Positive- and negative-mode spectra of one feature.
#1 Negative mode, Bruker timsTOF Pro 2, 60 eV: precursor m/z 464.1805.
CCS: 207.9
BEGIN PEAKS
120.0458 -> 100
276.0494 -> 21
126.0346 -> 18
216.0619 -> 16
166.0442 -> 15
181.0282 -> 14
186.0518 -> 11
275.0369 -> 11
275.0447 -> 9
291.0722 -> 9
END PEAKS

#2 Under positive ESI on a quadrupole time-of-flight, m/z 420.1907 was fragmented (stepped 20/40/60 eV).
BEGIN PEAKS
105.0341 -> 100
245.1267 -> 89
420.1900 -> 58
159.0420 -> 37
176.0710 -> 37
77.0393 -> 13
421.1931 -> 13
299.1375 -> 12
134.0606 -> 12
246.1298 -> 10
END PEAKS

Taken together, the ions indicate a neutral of 419.1823 from 464.1805 as [M+HCOO]-; 419.1834 from 420.1907 as [M+H]+.
Question: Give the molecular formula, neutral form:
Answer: C22H24F3N3O2
Question: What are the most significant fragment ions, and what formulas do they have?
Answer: from the [M+HCOO]- precursor, 181.0282 C10H4F3-; 120.0458 C7H6NO-
Question: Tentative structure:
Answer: O=C(NCCC(=O)N1CCN(Cc2cccc(C(F)(F)F)c2)CC1)c1ccccc1
Question: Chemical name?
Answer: N-[3-oxo-3-(4-{[3-(trifluoromethyl)phenyl]methyl}piperazin-1-yl)propyl]benzamide
